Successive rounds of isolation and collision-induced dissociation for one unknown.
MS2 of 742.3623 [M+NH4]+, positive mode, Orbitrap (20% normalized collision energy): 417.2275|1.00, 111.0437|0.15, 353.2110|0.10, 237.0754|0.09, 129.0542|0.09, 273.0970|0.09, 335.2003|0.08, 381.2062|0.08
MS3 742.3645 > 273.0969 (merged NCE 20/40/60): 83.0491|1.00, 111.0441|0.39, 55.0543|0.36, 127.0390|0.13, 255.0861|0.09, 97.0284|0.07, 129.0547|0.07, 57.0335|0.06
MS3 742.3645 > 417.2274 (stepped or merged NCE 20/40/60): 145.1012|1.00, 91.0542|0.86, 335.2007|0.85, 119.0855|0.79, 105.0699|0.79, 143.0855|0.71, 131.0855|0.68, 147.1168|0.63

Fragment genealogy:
C36H56NO15+ -(C24H39NO8)-> C12H17O7+
C36H56NO15+ -(C12H23NO9)-> C24H33O6+
FORMULA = C36H52O15
CLASS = Steroids and steroid derivatives / Steroid lactones
NP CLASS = Terpenoids > Steroids
NAME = Hellebrin
SMILES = OC1C(CO)OC(OC2C(C)OC(OC3CCC4(C=O)C5CCC6(C)C(c7ccc(=O)oc7)CCC6(O)C5CCC4(O)C3)C(O)C2O)C(O)C1O
MAIN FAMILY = Ranunculaceae
